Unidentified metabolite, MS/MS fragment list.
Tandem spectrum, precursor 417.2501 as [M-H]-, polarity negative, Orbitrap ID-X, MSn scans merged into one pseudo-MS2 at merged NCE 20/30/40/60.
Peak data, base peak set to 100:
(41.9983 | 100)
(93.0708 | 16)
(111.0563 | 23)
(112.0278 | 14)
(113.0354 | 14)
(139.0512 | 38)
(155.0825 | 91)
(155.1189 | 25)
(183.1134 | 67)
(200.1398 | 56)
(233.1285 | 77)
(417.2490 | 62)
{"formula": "C22H34N4O4", "smiles": "CC=CC=CC=CC(=O)N(C)C(C(=O)NC(C)C(=O)N1CCCC1C(N)=O)C(C)C"}
